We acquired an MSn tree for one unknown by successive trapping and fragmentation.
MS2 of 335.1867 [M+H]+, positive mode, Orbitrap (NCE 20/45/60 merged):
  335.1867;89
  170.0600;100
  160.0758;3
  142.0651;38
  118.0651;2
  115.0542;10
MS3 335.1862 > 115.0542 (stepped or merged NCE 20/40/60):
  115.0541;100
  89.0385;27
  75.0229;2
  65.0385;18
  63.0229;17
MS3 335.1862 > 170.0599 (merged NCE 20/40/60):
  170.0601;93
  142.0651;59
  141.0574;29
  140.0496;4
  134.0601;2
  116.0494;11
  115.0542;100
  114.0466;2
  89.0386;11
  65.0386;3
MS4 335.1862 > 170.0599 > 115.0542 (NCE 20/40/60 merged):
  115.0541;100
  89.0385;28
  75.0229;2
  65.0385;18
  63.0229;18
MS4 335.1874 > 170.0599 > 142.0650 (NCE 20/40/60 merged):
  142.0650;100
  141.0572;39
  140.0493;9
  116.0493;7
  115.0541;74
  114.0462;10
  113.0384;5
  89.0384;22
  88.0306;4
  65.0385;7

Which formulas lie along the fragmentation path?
C20H23N4O+ -(C9H15N3)-> C11H8NO+ -(C2HNO)-> C9H7+
C20H23N4O+ -(C9H15N3)-> C11H8NO+ -(CO)-> C10H8N+
Predicted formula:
C20H22N4O
Suggested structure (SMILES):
Cn1cncc1C1CCN(C(=O)c2ccc(-n3cccc3)cc2)CC1
